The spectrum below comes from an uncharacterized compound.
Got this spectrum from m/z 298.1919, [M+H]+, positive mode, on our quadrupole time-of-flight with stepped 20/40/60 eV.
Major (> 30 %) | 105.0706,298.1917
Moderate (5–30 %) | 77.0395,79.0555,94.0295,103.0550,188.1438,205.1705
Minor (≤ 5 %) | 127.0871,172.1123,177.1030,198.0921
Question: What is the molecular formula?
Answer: C18H23N3O
Question: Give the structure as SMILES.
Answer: Cc1ccccc1CN1CCC(NC(=O)c2cc[nH]c2)CC1
